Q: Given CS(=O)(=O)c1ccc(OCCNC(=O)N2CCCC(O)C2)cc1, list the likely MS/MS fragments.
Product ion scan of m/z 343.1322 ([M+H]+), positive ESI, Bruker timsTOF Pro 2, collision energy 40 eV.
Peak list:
67.054 <3> [C5H7+], 82.065 <2> [C5H8N+], 84.081 <100> [C5H10N+], 85.066 <3> [C5H9O+], 102.092 <13> [C5H12NO+], 110.061 <4> [C6H8NO+], 128.071 <13> [C6H10NO2+], 171.114 <7> [C8H15N2O2+]
